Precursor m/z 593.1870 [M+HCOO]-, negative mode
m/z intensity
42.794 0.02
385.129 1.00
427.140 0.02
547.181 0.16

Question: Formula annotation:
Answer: C27H32O12
Question: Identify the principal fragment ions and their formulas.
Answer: 547.181 C27H31O12-; 385.129 C21H21O7-
Question: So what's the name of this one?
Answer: Maohuoside A
Question: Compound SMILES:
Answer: C1(O)C(O)C(CO)OC(Oc2cc(O)c3c(=O)c(O)c(-c4ccc(OC)cc4)oc3c2CCC(C)(C)O)C1O
Question: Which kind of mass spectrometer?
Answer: Orbitrap ID-X
Question: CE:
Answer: NCE 20%
